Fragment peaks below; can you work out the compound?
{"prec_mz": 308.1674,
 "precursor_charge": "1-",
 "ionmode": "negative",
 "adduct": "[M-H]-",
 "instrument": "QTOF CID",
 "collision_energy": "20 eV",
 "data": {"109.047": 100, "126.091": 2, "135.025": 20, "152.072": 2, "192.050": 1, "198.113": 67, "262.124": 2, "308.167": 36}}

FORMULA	C17H24FNO3
SMILES	CCOC1CC(O)(CNC(=O)Cc2cccc(F)c2)C1(C)C
NAME	N-[(3-ethoxy-1-hydroxy-2,2-dimethylcyclobutyl)methyl]-2-(3-fluorophenyl)acetamide
